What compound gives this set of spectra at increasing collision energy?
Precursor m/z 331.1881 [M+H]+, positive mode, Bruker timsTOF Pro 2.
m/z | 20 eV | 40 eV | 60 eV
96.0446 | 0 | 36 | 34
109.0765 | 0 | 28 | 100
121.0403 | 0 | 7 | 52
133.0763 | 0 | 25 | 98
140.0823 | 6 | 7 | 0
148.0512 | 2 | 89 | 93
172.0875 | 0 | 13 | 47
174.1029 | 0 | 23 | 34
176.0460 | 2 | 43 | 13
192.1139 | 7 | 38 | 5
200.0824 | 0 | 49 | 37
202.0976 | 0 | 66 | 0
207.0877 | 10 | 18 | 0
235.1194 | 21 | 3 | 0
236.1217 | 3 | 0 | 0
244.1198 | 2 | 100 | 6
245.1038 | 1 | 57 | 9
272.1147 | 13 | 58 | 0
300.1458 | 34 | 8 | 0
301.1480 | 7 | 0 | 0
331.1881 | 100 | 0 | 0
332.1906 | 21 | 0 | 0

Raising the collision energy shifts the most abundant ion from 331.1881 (C16H23N6O2+) to 109.0765 (C6H9N2+).
{"fragments": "300.1458 C15H18N5O2+, 272.1147 C13H14N5O2+, 244.1198 C12H14N5O+, 235.1194 C11H15N4O2+, 207.0877 C9H11N4O2+, 192.1139 C10H14N3O+, 176.0460 C8H6N3O2+, 174.1029 C10H12N3+", "formula": "C16H22N6O2", "smiles": "C1(Nc2cc(OCC)ncn2)CC(=O)N(C)C1c1cnn(C)c1C"}
